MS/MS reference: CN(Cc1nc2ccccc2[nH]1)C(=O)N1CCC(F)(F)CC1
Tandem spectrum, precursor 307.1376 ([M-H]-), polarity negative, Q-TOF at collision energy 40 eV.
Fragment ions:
**> 30 %** 160.0884, 157.0783, 137.0721, 80.0505
**5–30 %** 186.0668, 177.0851, 171.0439, 158.0723, 131.0614, 130.0539, 122.0482, 120.0631, 117.0456, 100.0565
**≤ 5 %** 307.1374, 287.1316, 143.0477, 142.0413, 110.0612
